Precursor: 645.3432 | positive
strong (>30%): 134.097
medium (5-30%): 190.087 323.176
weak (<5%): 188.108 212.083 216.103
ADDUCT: [2M+H]+
FORMULA: C20H22N2O2
FRAGMENTS: 323.176 C20H23N2O2+; 190.087 C11H12NO2+; 134.097 C9H12N+
SMILES: Cc1cccc(N2CC(C(=O)Nc3ccccc3C)CC2=O)c1C
INSTRUMENT: Bruker timsTOF Pro 2
COLLISION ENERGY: 60 eV
CCS: 259.7
